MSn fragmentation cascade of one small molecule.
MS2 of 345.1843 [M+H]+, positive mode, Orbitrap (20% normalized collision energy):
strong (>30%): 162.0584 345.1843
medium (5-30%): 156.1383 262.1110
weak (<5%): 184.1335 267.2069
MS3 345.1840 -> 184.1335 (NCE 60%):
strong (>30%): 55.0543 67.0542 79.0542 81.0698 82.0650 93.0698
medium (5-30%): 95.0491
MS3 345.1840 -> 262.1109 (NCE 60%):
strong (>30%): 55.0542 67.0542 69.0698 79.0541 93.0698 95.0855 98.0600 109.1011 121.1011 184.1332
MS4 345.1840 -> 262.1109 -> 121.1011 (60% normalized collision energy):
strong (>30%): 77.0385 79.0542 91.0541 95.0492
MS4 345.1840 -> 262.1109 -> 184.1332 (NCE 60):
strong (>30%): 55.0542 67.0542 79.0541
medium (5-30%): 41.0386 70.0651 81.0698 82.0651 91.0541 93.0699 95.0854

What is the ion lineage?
C16H29N2O4S+ -(C6H11NO2S)-> C10H18NO2+
Formula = C16H28N2O4S
Smiles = CS(=O)(=O)N1CCCCC1C(=O)N1CCC(C2CCOCC2)C1
Name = 1-methanesulfonyl-2-[3-(oxan-4-yl)pyrrolidine-1-carbonyl]piperidine
